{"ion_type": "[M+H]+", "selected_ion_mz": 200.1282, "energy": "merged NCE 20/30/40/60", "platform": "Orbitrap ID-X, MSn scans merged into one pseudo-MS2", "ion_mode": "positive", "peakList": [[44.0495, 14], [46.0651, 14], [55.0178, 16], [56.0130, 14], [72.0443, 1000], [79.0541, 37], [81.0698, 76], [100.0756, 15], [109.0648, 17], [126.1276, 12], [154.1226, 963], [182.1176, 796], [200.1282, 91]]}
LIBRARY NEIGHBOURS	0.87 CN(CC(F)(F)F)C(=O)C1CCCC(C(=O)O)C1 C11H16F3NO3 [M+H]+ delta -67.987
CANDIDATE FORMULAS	C10H17NO3 (+0.4 ppm)
FORMULA	C10H17NO3
NEUTRAL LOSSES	H2O (water) to 182.1176, CH2O2 (formic acid (or H2O + CO)) to 154.1226
GROUPS	carboxylic acid, amide
NAME	4-(dimethylcarbamoyl)cyclohexane-1-carboxylic acid
SMILES	CN(C)C(=O)C1CCC(C(=O)O)CC1
